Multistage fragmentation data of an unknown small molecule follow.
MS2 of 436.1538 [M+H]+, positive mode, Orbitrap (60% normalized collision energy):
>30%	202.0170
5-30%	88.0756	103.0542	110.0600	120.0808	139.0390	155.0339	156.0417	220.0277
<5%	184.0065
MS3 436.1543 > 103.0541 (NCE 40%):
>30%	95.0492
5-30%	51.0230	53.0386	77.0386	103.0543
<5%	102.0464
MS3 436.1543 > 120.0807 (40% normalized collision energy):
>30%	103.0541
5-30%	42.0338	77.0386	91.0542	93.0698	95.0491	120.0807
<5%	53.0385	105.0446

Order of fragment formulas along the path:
C20H26N3O6S+ -(C12H19N3O6S)-> C8H7+
C20H26N3O6S+ -(C12H16N2O6S)-> C8H10N+
{"formula": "C20H25N3O6S", "smiles": "Cc1oc(C)c(S(N)(=O)=O)c1C(=O)NCC(C(=O)N1CCOCC1)c1ccccc1"}
